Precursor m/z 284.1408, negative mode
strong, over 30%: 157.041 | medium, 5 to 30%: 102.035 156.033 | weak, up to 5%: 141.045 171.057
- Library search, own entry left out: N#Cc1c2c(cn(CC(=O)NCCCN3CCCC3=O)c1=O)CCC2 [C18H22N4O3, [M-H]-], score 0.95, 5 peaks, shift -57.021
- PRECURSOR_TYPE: [M-H]-
- Candidate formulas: C8H21ClFN7O (+0.2 ppm), C16H19N3O2 (+1.2 ppm), C10H21F2N3O4 (-6.8 ppm), C10H24ClN3O4 (+8.9 ppm); 22 CHNOPSFCl formulas within 10 ppm
- Molecular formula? C16H19N3O2
- Identify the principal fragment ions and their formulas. 157.041 C9H5N2O-, 156.033 C9H4N2O-, 102.035 C7H4N-
- Structure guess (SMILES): c1(C#N)c2c(cn(CC(=O)NCC3CCC3)c1=O)CCC2
- Instrument: Bruker timsTOF Pro 2
- Which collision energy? 60 eV
- Collision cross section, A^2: 168.5
